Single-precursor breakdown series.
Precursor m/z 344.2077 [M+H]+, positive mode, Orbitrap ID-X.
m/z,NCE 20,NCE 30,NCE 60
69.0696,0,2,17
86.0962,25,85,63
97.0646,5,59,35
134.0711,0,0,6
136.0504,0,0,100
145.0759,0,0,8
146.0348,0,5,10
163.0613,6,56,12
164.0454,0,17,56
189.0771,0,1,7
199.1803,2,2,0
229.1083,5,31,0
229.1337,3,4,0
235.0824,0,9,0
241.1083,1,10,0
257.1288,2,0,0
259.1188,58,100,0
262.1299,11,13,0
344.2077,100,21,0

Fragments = 262.1299 C12H16N5O2+, 259.1188 C13H15N4O2+, 241.1083 C13H13N4O+, 229.1083 C12H13N4O+, 163.0613 C7H7N4O+, 146.0348 C7H4N3O+, 97.0646 C6H9O+, 86.0962 C5H12N+
Formula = C18H25N5O2
Smiles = O=C(NCC1(N2CCCCC2)CCOCC1)c1ccc2[nH]cnc2n1
